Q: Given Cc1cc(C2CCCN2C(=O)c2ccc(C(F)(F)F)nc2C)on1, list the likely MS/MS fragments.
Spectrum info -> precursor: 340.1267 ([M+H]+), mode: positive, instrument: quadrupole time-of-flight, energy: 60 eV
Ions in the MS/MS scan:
110.0404 (21), 113.0201 (16), 120.0246 (12, C7H3FN+), 133.0264 (11), 140.0312 (74), 160.0375 (100, C7H5F3N+), 168.0260 (16, C8H4F2NO+), 188.0320 (14, C8H5F3NO+)
